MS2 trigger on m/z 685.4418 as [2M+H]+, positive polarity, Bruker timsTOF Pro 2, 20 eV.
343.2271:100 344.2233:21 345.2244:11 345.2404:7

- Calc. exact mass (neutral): 342.2168
- Neutral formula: C18H26N6O
- Annotate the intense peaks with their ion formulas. 343.2271 C18H27N6O+
- From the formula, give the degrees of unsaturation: 9
